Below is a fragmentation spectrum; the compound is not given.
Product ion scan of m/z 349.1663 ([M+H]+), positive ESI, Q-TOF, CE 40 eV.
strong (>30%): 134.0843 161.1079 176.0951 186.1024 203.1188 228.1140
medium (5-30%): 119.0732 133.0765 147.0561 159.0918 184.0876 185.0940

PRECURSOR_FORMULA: C20H21N4O2+
Best-fit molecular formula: C20H20N4O2
Rings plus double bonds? 13
Does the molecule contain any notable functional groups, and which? amide; aniline nitrogen; benzene ring
Any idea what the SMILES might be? CC(=O)N1CCc2cc(NC(C)c3nnc(-c4ccccc4)o3)ccc21
